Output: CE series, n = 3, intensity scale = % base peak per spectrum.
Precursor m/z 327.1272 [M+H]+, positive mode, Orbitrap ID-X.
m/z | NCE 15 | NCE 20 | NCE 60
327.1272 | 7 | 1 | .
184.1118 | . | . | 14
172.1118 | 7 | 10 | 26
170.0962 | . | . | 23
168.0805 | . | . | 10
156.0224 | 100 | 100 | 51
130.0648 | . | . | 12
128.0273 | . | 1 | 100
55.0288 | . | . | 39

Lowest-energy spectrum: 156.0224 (C5H6N3OS+) on top. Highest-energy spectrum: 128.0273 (C4H6N3S+) on top.
Give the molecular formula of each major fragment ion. 184.1118 C13H14N+, 172.1118 C12H14N+, 170.0962 C12H12N+, 156.0224 C5H6N3OS+, 130.0648 C9H8N+, 128.0273 C4H6N3S+. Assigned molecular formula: C17H18N4OS. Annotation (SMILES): c12c(c3ccccc3n1C(=O)CSc1nncn1C)CCCC2.
